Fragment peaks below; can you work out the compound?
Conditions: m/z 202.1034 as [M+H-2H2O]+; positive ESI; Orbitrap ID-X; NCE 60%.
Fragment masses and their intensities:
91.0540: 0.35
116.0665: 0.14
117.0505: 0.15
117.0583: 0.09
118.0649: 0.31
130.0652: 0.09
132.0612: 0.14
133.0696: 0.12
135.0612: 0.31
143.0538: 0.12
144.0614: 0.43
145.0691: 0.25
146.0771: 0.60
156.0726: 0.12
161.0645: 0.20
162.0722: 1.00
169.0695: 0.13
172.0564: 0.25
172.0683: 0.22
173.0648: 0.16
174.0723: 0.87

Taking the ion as [M+H-2H2O]+, the neutral mass is 202.1034 + 35.0139 = 237.1173 Da.
Allowing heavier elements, C11H16BNO4 fits at +0.1 ppm (RDBE 5).
Here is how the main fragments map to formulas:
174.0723 C9H9BNO2+, loss of ethylene (C2H4)
162.0722 C8H9BNO2+, loss of C3H4
146.0771 C8H9BNO+, loss of C3H4O
144.0614 C8H7BNO+, loss of C3H6O
91.0540 C7H7+, loss of C4H6BNO2; benzyl/tropylium
The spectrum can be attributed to Epetraborole, C11H16BNO4, NCC1OB(O)c2c(OCCCO)cccc21.
Superclass/class: Benzenoids > Phenol ethers
